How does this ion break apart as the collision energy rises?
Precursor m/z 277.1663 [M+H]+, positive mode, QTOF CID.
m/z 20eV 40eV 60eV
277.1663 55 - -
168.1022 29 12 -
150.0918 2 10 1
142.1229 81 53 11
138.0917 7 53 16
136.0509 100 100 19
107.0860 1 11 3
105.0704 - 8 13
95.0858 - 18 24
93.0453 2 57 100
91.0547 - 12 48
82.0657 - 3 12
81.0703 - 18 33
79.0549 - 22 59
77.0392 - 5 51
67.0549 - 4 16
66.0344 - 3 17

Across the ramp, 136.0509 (C6H6N3O+) is the base peak at the low end and 93.0453 (C5H5N2+) at the high end.
- Main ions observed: 168.1022 C9H14NO2+; 142.1229 C8H16NO+; 138.0917 C8H12NO+; 136.0509 C6H6N3O+; 107.0860 C8H11+; 105.0704 C8H9+; 95.0858 C7H11+; 93.0453 C5H5N2+
- What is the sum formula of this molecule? C14H20N4O2
- Write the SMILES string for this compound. O=C(NCc1ncccn1)N1CCC2(CCOCC2)C1
